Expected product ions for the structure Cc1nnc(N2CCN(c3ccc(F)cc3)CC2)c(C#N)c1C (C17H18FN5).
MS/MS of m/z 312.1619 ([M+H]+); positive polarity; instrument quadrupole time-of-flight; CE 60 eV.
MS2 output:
x <- c(83.029, 91.029, 91.054, 95.029, 96.037, 105.045, 107.060, 109.045, 110.042, 111.048, 117.045, 119.061, 132.056, 133.063, 134.072, 136.056, 138.072, 148.088, 149.083, 175.099)
y <- c(0.235, 0.251, 0.321, 0.527, 0.344, 0.387, 0.230, 0.524, 0.356, 0.234, 0.340, 0.243, 0.332, 0.273, 0.369, 0.508, 0.432, 0.485, 1.000, 0.970)
